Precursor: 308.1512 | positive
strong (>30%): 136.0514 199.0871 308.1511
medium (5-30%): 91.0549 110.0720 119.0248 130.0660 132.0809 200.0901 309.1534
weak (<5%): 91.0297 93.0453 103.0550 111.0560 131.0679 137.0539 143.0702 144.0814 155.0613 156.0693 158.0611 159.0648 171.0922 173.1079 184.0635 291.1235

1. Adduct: [M+H]+
2. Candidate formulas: C14H26FNOS2 (-0.2 ppm), C9H19ClFN9 (+1.1 ppm), C17H17N5O (+2.0 ppm), C9H18F5N5O (+2.5 ppm); 25 CHNOPSFCl formulas within 10 ppm
3. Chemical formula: C17H17N5O
4. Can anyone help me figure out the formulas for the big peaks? 199.0871 C12H11N2O+; 136.0514 C6H6N3O+; 119.0248 C6H3N2O+; 110.0720 C5H8N3+; 91.0549 C7H7+
5. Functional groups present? amide, benzene ring, pyridine, pyrazole
6. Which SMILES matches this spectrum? Cc1ccccc1-n1ncc(C(=O)Nc2ccc(N)nc2)c1C
7. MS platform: Bruker timsTOF Pro 2
8. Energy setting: 20/40/60 eV combined
9. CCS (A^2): 185.0
